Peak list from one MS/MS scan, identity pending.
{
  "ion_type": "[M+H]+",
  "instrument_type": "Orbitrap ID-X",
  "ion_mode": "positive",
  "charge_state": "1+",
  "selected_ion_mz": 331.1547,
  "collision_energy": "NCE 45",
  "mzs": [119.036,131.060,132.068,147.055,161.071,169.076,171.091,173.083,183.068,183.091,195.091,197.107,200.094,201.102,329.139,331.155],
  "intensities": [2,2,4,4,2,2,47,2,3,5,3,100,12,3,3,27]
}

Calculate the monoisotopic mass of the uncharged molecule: 330.1481. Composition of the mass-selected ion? C20H19N4O+. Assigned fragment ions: 200.094 C12H12N2O+; 197.107 C13H13N2+; 183.091 C12H11N2+; 171.091 C11H11N2+; 147.055 C8H7N2O+. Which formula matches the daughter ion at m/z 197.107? C13H13N2+. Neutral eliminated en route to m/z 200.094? C8H7N2. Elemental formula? C20H18N4O. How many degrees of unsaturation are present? 14. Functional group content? aniline nitrogen; pyridine; piperidine; furan. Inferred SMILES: C1CN(c2nccc3occc23)CCC1c1ccc2cccnc2n1.
